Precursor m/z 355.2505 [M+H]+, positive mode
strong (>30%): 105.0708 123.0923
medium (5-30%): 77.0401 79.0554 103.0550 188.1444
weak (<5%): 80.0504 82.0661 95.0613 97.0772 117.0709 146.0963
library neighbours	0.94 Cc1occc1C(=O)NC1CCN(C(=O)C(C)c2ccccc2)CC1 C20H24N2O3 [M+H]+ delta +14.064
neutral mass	354.2420
formula	C21H30N4O
fragments	123.0923 C7H11N2+; 105.0708 C8H9+; 103.0550 C8H7+; 79.0554 C6H7+; 77.0401 C6H5+
smiles	Cc1n[nH]c(C)c1C(C)C(=O)NC1CCN(CCc2ccccc2)CC1
instrument	Bruker timsTOF Pro 2
collision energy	60 eV
ccs	189.5
